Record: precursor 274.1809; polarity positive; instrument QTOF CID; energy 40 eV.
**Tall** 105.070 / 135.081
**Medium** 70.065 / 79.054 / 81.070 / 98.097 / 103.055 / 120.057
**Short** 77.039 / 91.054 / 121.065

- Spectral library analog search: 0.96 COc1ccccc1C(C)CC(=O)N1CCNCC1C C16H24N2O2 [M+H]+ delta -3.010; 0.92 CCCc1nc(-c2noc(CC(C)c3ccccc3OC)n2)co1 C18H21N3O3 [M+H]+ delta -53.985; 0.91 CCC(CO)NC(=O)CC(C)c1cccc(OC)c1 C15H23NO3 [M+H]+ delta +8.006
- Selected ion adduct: [M+H-CH3OH]+
- Candidate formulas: C15H28FNO4 (-1.3 ppm), C18H27NO3 (+2.4 ppm), C12H28N5O2P (+5.8 ppm); 10 CHNOPSFCl formulas within 10 ppm
- Which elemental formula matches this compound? C18H27NO3
- Formula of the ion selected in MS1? C17H24NO2+
- Major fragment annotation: 135.081 C9H11O+; 105.070 C8H9+; 98.097 C6H12N+
- Diagnostic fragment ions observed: 91.054 = benzyl/tropylium; 77.039 = phenyl
- Please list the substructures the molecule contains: amide; methoxy; benzene ring
- Please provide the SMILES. C1CCC1(OC)C(C)NC(=O)CC(C)c1ccccc1OC
- Can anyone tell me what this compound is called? N-[1-(1-methoxycyclobutyl)ethyl]-3-(2-methoxyphenyl)butanamide
